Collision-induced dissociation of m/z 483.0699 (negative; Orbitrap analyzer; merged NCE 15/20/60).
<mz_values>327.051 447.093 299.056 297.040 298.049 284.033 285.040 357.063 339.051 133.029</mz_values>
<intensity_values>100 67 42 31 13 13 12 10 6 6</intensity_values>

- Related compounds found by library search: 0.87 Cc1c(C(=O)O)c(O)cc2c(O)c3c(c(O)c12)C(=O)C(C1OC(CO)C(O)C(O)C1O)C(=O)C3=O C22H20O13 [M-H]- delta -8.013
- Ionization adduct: [M+Cl]-
- Neutral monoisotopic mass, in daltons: 448.1006
- Possible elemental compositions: C15H24ClF6O4P (0.0 ppm), C21H20O11 (-0.1 ppm), C19H16N10S2 (+0.9 ppm), C11H26ClN8O3PS2 (+2.1 ppm); 168 CHNOPSFCl formulas within 5 ppm
- Formula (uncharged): C21H20O11
- Assign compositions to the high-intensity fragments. 447.093 C21H19O11-; 327.051 C17H11O7-; 299.056 C16H11O6-
- Biosynthetic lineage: Shikimates and Phenylpropanoids; Flavonoids
- Can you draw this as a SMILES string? O=c1cc(-c2ccc(O)c(O)c2)oc2c(C3OC(CO)C(O)C(O)C3O)c(O)cc(O)c12
- Best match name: Orientin
